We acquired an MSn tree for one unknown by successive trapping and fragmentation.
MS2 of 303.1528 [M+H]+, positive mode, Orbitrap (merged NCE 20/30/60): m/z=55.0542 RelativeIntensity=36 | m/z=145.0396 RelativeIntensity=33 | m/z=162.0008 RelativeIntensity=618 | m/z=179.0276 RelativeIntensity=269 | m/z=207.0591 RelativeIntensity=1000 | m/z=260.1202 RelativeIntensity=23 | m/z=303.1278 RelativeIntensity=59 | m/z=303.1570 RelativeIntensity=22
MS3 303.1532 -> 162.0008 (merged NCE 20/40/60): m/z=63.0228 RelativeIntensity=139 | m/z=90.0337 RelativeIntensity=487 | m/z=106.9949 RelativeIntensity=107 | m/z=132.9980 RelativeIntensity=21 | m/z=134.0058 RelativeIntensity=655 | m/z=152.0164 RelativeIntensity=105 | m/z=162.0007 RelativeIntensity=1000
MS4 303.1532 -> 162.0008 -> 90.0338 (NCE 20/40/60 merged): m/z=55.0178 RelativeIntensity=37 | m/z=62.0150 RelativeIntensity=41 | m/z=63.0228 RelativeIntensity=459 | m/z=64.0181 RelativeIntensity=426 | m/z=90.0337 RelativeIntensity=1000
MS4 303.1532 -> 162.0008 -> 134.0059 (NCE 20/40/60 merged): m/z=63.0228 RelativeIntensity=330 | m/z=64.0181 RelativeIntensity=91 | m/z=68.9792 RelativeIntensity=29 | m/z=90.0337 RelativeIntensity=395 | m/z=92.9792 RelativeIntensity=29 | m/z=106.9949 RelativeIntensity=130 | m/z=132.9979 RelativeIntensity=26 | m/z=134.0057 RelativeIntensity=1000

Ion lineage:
C17H23N2OS+ -(C9H19N)-> C8H4NOS+ -(CO)-> C7H4NS+
FORMULA: C17H22N2OS
SMILES: CCSc1nc2ccccc2c(=O)n1C1CCC(C)CC1
NAME: 2-(ethylsulfanyl)-3-(4-methylcyclohexyl)-3,4-dihydroquinazolin-4-one
